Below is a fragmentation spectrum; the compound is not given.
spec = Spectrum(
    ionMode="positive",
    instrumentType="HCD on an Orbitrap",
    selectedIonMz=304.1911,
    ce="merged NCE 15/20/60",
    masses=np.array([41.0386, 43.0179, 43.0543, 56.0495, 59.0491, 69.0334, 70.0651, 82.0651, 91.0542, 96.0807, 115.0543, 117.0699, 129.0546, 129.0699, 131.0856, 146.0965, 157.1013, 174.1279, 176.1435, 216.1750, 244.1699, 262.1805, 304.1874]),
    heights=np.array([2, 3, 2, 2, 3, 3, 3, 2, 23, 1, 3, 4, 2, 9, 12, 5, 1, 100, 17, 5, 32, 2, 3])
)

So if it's [M+H]+, the molecule itself is 304.1911 - 1.0073 = 303.1838 Da.
7 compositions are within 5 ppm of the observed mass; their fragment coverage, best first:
C18H25NO3 +1.3 ppm, 100%
C12H26N5O2P +4.7 ppm, 43%
C8H23F2N7O3 +2.6 ppm, 26%
C13H26ClN5O +4.1 ppm, 24%
Note: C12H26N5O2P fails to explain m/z 129.0546, but C18H25NO3 accounts for it as C6H9O3+.
Fragment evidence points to C18H25NO3; deviation +1.3 ppm, 7 rings plus double bonds.
Fragment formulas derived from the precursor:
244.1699 C16H22NO+, loss of acetic acid (C2H4O2)
176.1435 C12H18N+, loss of C6H8O3
174.1279 C12H16N+, loss of C6H10O3
146.0965 C10H12N+, loss of C8H14O3
131.0856 C10H11+, loss of C8H15NO3
129.0699 C10H9+, loss of C8H17NO3
91.0542 C7H7+, loss of C11H19NO3; benzyl/tropylium
Fragment-to-structure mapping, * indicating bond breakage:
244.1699 *C(C)(C)C(=O)N1CCCCC(c2ccccc2)C1
176.1435 *N1CCCCC(c2ccccc2)C1
174.1279 *N1CCCCC(c2ccccc2)C1
91.0542 *C(*)c1ccccc1
Record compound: 2-methyl-1-oxo-1-(3-phenylazepan-1-yl)propan-2-yl acetate [C18H25NO3] c1ccc(C2CCCCN(C(=O)C(C)(C)OC(C)=O)C2)cc1
